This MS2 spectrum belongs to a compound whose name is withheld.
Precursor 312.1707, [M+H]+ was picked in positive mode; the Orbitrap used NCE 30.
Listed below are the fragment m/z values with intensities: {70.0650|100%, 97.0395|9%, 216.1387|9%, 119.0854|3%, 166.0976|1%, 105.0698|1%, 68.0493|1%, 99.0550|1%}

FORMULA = C18H21N3O2
SMILES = Cc1cccc(CCC(=O)N2CCC(Oc3ncccn3)C2)c1
